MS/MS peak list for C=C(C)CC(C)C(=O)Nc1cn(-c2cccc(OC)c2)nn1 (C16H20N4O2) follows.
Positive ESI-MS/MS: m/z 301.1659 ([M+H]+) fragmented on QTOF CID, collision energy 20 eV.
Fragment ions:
- over 30%: 163.0871 301.1666 [C16H21N4O2+]
- 5 to 30%: 83.0866 [C6H11+] 146.0609 164.0852 189.0667 191.0906
- up to 5%: 132.0688 136.0766 162.0809 201.0778 [C10H9N4O+] 217.0726 [C10H9N4O2+] 217.0979 255.1498 283.1561 [C16H19N4O+]
CCS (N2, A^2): 176.1
